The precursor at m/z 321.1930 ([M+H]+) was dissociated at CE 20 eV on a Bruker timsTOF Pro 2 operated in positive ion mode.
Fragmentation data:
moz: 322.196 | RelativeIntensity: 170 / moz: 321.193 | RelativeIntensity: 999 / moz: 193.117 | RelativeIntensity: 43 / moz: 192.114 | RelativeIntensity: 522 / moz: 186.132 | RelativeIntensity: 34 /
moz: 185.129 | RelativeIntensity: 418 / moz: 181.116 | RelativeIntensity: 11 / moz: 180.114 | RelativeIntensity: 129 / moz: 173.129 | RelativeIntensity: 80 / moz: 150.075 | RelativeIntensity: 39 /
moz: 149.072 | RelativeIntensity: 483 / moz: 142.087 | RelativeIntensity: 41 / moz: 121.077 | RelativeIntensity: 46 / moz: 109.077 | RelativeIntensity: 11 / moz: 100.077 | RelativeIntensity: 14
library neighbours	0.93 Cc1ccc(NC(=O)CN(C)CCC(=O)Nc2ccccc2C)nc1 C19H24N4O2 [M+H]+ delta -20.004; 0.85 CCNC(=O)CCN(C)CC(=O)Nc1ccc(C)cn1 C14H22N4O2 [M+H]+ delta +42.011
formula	C16H24N4O3
fragments	192.114 C10H14N3O+; 185.129 C9H17N2O2+; 180.114 C9H14N3O+; 173.129 C8H17N2O2+; 149.072 C8H9N2O+; 142.087 C7H12NO2+; 121.077 C7H9N2+
rdbe	7
smiles	Cc1cccc(NC(=O)CN(C)CCC(=O)N2CCOCC2)n1
name	2-{methyl[3-(morpholin-4-yl)-3-oxopropyl]amino}-N-(6-methylpyridin-2-yl)acetamide
